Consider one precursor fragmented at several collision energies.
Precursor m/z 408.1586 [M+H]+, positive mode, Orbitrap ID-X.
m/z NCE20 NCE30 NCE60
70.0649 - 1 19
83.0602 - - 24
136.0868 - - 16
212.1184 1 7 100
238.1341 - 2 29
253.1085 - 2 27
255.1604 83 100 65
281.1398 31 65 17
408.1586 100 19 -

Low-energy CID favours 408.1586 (C22H23ClN5O+), whereas high-energy CID favours 212.1184 (C13H14N3+).
MolecularFormula: C22H22ClN5O. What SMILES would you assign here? C1CN(C(=O)Nc2ccccc2Cl)CCN1c1ccc(-c2ccccc2C)nn1.
